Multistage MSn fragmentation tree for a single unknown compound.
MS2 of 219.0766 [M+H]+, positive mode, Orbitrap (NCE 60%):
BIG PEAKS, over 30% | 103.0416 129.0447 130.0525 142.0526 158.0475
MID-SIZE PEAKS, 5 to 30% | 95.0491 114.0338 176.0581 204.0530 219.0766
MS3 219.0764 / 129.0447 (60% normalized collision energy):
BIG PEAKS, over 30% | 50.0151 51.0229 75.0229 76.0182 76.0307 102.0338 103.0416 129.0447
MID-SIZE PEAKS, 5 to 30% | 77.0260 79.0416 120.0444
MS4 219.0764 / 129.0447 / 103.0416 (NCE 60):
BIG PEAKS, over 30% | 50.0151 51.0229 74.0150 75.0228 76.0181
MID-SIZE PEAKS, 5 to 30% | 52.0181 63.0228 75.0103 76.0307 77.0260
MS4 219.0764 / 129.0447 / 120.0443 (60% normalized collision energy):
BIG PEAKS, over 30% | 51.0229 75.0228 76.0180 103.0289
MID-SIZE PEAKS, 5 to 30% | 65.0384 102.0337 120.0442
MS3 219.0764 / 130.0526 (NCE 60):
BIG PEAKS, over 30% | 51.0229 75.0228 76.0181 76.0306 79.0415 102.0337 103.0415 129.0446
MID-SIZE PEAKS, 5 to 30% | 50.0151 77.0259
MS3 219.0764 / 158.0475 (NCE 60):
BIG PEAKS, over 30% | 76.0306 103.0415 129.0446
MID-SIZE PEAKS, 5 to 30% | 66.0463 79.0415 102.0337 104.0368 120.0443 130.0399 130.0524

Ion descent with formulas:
C11H11N2O3+, minus C3H6O3 gives C8H5N2+, minus CN gives C7H5N+
C11H11N2O3+, minus C3H5O3 gives C8H6N2+
C11H11N2O3+, minus C2H5O2 gives C9H6N2O+
FORMULA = C11H10N2O3
SMILES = COc1cccc(-n2ccc(C(=O)O)n2)c1
